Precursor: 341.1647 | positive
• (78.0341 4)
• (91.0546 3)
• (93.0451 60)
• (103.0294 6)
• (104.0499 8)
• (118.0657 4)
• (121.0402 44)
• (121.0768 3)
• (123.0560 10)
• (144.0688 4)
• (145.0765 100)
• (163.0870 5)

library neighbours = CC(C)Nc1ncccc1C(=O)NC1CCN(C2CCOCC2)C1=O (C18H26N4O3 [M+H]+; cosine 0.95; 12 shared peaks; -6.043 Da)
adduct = [M+H]+
candidate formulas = C15H24N4O3S (+1.5 ppm), C17H25ClF4 (-2.0 ppm), C14H29ClN2O3S (-3.9 ppm), C12H22F2N4O5 (+4.7 ppm); 46 CHNOPSFCl formulas within 10 ppm
formula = C15H24N4O3S
smiles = CC(C)Nc1ncccc1C(=O)N1CCN(S(C)(=O)=O)C(C)C1
instrument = Bruker timsTOF Pro 2
collision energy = 60 eV
ccs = 171.9
